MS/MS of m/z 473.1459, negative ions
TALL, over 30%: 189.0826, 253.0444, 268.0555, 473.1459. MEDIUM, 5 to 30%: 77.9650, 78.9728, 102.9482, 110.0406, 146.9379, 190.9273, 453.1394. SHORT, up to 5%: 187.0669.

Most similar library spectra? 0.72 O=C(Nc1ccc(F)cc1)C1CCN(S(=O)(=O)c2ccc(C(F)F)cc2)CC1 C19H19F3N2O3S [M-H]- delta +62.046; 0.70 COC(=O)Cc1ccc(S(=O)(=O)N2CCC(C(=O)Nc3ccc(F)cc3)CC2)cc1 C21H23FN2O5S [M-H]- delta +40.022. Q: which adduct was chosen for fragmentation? [M-H]-. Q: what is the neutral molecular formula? C23H24F2N4O3S. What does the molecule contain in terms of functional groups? amide, sulfonamide, benzene ring, piperidine, pyrazole, aryl fluoride. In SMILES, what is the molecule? c1cc(-n2nc(C)c(S(=O)(=O)N3CCC(C(=O)Nc4ccccc4F)CC3)c2C)ccc1F. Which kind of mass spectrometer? Orbitrap ID-X. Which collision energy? stepped or merged NCE 20/45/60.
